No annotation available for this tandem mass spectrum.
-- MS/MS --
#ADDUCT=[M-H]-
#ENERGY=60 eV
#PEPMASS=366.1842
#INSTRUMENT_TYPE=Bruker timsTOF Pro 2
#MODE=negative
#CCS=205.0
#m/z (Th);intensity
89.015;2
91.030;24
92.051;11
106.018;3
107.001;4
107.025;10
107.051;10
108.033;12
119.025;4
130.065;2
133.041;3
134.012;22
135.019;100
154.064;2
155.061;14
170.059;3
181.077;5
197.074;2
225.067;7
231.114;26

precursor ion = C21H24N3O3-
fragments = 231.114 C13H15N2O2-; 135.019 C6H3N2O2-; 91.030 C5H3N2-
formula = C21H25N3O3
smiles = Cc1ccc(Oc2ccc(NC(=O)N3CCC(C4CCOC4)C3)cn2)cc1
